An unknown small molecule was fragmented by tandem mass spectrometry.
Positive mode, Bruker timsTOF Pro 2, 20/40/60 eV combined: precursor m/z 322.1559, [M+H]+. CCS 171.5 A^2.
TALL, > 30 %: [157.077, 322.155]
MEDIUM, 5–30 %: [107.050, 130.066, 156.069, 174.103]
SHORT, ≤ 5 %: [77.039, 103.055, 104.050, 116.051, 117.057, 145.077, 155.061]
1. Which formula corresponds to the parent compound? C19H19N3O2
2. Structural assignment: O=C(CCc1ccc(O)cc1)NCc1nccn1-c1ccccc1
